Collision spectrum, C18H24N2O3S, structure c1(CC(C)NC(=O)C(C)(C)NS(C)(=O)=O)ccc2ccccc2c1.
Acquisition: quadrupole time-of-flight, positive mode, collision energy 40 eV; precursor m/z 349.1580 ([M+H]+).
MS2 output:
strong (>30%): 141.0703 169.1019
medium (5-30%): 136.0431
weak (<5%): 128.0626 154.0785 184.1128
